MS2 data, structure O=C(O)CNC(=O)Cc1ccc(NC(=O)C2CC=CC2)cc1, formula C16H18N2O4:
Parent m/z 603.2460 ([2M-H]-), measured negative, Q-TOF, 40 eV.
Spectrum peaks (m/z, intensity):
big peaks (30-100%): 301.121 [C16H17N2O4-]
mid-size peaks (5-30%): 74.025 [C2H4NO2-] 226.088 [C14H12NO2-]
CCS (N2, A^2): 238.8
